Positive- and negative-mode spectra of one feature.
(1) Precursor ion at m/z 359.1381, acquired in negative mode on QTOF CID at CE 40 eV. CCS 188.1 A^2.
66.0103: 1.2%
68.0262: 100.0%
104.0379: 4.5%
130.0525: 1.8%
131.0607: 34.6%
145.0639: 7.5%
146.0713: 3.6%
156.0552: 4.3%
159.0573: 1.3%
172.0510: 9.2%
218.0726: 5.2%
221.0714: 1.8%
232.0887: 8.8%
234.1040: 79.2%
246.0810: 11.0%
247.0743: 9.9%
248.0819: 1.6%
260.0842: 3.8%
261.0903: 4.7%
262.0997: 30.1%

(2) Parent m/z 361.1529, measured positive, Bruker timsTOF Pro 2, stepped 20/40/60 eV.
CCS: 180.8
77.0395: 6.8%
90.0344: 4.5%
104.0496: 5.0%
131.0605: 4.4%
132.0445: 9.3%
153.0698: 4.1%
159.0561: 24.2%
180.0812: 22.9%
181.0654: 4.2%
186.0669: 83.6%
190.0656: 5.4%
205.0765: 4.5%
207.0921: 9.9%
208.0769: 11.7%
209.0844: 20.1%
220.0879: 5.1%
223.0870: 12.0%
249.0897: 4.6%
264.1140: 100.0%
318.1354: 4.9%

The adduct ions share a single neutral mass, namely 360.1454 from 359.1381 as [M-H]-; 360.1456 from 361.1529 as [M+H]+.
What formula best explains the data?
C18H16N8O
For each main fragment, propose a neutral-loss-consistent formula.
from the [M+H]+ precursor, 208.0769 C14H10NO+; 186.0669 C10H8N3O+; 180.0812 C13H10N+; 132.0445 C8H6NO+; 77.0395 C6H5+
What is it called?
N-[3-(5-methyl-1H-1,2,3,4-tetrazol-1-yl)phenyl]-2-[(1H-1,2,4-triazol-1-yl)methyl]benzamide
Best-matching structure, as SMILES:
Cc1nnnn1-c1cccc(NC(=O)c2ccccc2Cn2cncn2)c1
